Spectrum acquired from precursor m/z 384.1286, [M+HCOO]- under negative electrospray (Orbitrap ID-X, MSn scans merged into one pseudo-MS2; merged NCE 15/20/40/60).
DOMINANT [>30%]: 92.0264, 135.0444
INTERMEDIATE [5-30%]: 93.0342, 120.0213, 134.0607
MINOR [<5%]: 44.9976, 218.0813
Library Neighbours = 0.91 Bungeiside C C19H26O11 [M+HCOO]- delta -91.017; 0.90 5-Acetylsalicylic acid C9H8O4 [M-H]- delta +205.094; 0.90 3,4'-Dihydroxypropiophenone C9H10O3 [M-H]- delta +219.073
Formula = C16H21NO7
Fragments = 135.0444 C8H7O2-; 93.0342 C6H5O-; 92.0264 C6H4O-
Groups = amide; ketone; alcohol; glycoside; benzene ring
Smiles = CC(=O)NC1C(Oc2ccc(C(C)=O)cc2)OC(CO)C(O)C1O
